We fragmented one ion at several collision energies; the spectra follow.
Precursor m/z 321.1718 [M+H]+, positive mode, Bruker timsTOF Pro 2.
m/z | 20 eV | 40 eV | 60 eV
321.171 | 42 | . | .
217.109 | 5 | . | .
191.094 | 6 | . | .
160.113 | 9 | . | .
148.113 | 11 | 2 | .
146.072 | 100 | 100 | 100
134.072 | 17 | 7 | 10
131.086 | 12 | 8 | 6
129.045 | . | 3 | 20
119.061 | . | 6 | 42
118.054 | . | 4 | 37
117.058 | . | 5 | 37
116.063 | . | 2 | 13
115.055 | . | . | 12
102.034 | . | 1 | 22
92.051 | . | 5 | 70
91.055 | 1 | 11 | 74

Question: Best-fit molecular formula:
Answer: C19H20N4O
Question: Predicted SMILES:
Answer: C(C(=O)NC1(C)CC1c1ccccc1)n1nc(C)c2cccnc21
